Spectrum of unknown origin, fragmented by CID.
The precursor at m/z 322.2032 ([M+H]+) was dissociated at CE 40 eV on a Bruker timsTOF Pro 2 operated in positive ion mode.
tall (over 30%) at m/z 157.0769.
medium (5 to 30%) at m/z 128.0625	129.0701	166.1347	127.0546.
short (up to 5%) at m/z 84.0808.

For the [M+H]+ case the neutral comes to 322.2032 - 1.0073 = 321.1959 Da.
Candidates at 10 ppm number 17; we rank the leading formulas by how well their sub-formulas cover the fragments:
C16H24FN5O -1.8 ppm, 100%
C19H23N5 +1.8 ppm, 100%
C16H27N5S -8.7 ppm, 100%
Rather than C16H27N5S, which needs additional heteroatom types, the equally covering C19H23N5 is selected (+1.8 ppm, RDBE 11).
The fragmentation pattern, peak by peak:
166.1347 C9H16N3+, loss of C10H8N2
157.0769 C10H9N2+, loss of C9H15N3
84.0808 C5H10N+, loss of C14H14N4; tetrahydropyridinium (piperidine type)
Assign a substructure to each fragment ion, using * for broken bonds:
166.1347 *N1CCC(c2ccnn2C)CC1
157.0769 *Cc1cc(-c2ccccc2)[nH]n1
84.0808 *C1CCN(*)CC1
The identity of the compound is Cn1nccc1C1CCN(Cc2cc(-c3ccccc3)[nH]n2)CC1, formula C19H23N5.
